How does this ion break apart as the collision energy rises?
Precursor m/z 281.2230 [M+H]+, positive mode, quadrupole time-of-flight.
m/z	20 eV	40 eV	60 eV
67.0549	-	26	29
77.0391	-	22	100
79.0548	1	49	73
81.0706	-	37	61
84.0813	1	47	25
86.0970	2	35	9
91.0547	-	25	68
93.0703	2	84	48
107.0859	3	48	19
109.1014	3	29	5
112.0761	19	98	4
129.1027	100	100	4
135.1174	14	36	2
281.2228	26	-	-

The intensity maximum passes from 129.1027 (C6H13N2O+) at low energy to 77.0391 (C6H5+) at high energy.
Empirical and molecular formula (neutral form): C16H28N2O2
Proposed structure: C1CCCCC12CC(NC(=O)N(C)C1CCC1)CCO2
